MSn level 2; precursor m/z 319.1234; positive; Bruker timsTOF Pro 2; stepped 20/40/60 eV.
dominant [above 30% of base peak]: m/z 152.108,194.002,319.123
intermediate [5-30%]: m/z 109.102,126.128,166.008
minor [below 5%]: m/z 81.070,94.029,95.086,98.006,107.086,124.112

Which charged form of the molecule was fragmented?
[M+H]+
Based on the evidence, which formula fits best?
C15H18N4O2S
Which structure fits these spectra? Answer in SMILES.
O=C(Nc1nnc(-c2ccco2)s1)N1CC2CCCCC2C1
